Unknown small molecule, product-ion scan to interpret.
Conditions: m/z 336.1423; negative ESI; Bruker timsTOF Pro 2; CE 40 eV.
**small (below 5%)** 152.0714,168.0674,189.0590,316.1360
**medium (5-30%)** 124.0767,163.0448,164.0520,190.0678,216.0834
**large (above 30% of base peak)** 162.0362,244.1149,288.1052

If [M-H]- is correct, the neutral compound is 336.1423 + 1.0073 = 337.1496 Da.
39 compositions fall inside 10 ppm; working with C18H21F2NO3 (+1.9 ppm; RDBE 8).
Sub-formulas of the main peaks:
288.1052 C16H15FNO3-, loss of C2H5F
216.0834 C13H11FNO-, loss of C5H9FO2
190.0678 C11H9FNO-, loss of C7H11FO2
168.0674 C8H10NO3-, loss of C10H10F2
164.0520 C9H7FNO-, loss of C9H13FO2
162.0362 C9H5FNO-, loss of C9H15FO2
124.0767 C7H10NO-, loss of C11H10F2O2
These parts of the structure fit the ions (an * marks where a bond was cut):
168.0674 *C(=O)NC1CCC(C(=O)O)CC1
Record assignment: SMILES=O=C(O)C1CCC(NC(=O)C2(c3c(F)cccc3F)CCC2)CC1; formula=C18H21F2NO3
